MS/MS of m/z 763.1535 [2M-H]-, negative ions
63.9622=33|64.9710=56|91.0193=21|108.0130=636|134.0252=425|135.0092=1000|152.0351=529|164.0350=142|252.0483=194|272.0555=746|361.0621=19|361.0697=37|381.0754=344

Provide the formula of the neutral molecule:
C14H17F3N2O5S
2D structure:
CN(C)S(=O)(=O)C1CN(C(=O)c2c(O)cccc2O)CC1C(F)(F)F
Instrument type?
Bruker timsTOF Pro 2
Collision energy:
60 eV
Collision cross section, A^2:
243.2
